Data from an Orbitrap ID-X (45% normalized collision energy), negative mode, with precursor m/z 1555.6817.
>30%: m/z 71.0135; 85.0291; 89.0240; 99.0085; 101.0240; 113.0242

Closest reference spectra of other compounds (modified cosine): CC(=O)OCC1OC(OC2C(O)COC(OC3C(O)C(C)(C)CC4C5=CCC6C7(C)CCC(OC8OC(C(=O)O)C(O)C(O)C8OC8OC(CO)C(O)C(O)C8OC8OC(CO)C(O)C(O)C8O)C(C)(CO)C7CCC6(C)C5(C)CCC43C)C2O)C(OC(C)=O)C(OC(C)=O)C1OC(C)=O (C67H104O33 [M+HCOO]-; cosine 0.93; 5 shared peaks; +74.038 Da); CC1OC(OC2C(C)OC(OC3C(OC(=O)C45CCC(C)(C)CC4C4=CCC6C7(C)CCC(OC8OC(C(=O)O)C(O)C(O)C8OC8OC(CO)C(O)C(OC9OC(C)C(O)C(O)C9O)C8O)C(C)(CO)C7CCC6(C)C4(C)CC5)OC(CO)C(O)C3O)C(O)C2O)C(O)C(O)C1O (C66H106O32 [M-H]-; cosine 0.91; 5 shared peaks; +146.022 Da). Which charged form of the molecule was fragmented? [M-H]-. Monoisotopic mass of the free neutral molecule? 1556.6882. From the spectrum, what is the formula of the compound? C71H112O37. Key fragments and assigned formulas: 113.0242 C5H5O3-; 101.0240 C4H5O3-; 99.0085 C4H3O3-; 85.0291 C4H5O2-; 71.0135 C3H3O2-. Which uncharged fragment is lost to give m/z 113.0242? C66H106O34. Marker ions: 113.0242 = hexuronic-acid or hexose ring fragment. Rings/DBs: 16. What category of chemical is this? Prenol lipids / Terpene glycosides. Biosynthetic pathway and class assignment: Terpenoids / Triterpenoids. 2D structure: C(=O)C1(C)C(OC2OC(C(=O)O)C(O)C(O)C2OC2OC(CO)C(O)C(O)C2O)CCC2(C)C1CCC1(C)C2CC=C2C3CC(C)(C)CCC3(C(=O)OC3OC(C)C(OC4OC(C)C(O)C(O)C4O)C(O)C3OC3OC(C)C(OC4OCC(O)C(OC5OC(CO)C(O)C(O)C5O)C4O)C(O)C3O)C(O)CC21C. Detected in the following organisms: Gypsophila vaccaria.
